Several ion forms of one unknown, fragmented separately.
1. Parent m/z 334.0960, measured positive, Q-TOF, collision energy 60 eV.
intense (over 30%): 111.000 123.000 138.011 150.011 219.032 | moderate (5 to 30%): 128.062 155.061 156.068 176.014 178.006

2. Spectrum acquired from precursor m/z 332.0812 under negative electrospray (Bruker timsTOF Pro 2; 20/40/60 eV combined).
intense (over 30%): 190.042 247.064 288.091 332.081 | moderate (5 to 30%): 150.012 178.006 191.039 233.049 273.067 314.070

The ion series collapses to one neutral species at 333.0887 from 334.0960 as [M+H]+, 333.0885 from 332.0812 as [M-H]-.
Formula: C16H16ClN3O3
Fragments: from the [M+H]+ precursor, 219.032 C11H8ClN2O+, 156.068 C10H8N2+, 155.061 C10H7N2+, 111.000 C6H4Cl+
Name: 2-{1-[1-(4-chlorophenyl)-3-methyl-1H-pyrazol-4-yl]-N-cyclopropylformamido}acetic acid
Smiles: Cc1nn(-c2ccc(Cl)cc2)cc1C(=O)N(CC(=O)O)C1CC1
